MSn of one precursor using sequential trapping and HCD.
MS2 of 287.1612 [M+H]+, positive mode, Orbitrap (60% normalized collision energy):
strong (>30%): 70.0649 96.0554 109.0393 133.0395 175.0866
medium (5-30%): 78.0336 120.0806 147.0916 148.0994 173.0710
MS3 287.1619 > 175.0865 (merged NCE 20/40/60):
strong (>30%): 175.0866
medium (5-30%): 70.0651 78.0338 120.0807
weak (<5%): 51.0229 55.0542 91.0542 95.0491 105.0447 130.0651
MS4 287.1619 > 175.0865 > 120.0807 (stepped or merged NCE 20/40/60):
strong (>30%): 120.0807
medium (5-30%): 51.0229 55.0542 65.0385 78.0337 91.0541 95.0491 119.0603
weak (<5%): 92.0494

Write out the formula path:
C14H19N6O+ -(C4H8N4)-> C10H11N2O+ -(C2HNO)-> C8H10N+
FORMULA: C14H18N6O
SMILES: Cn1ncc(CNC(=O)c2ccc(N3CCCC3)nc2)n1
